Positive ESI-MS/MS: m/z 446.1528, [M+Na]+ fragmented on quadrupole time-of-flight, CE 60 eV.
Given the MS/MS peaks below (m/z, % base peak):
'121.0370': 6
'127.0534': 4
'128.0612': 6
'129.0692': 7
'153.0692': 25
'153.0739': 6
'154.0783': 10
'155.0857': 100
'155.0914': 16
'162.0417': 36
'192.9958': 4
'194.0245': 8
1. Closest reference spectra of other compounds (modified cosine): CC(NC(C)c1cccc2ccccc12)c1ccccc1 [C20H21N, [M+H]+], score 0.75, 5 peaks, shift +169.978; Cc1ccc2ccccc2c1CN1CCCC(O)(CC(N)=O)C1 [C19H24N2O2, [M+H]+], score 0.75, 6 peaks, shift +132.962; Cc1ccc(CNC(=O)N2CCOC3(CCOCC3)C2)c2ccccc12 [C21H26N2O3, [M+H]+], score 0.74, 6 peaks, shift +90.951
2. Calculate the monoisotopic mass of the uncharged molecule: 423.1617
3. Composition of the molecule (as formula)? C23H25N3O3S
4. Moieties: amide; thioether; benzene ring
5. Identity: N-cyclopropyl-2-({[(5-methyl-1,2-oxazol-3-yl)carbamoyl]methyl}sulfanyl)-N-[1-(naphthalen-1-yl)ethyl]acetamide
6. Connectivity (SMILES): Cc1cc(NC(=O)CSCC(=O)N(C2CC2)C(C)c2cccc3ccccc23)no1
